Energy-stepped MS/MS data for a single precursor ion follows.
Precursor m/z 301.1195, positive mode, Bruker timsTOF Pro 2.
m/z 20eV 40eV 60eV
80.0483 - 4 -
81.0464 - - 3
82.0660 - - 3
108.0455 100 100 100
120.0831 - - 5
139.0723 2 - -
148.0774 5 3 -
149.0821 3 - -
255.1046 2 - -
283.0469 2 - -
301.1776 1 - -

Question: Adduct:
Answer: [M+H]+
Question: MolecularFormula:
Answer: C16H16N2O4
Question: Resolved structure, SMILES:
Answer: Cn1ccc(C(=O)N2CCOc3ccccc3C2C(=O)O)c1
